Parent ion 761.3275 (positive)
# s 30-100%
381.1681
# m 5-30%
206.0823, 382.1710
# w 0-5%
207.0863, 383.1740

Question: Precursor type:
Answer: [2M+H]+
Question: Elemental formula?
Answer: C19H20N6O3
Question: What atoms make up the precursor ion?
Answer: C38H41N12O6+
Question: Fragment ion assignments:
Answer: 381.1681 C19H21N6O3+; 206.0823 C11H12NO3+
Question: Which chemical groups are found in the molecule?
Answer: amide, benzene ring
Question: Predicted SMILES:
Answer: Cc1nnnn1-c1cccc(NC(=O)c2ccccc2OCC(=O)N(C)C)c1
Question: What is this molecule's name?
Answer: 2-[(dimethylcarbamoyl)methoxy]-N-[3-(5-methyl-1H-1,2,3,4-tetrazol-1-yl)phenyl]benzamide
Question: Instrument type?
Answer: Bruker timsTOF Pro 2
Question: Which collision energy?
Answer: 20 eV
Question: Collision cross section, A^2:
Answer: 257.1
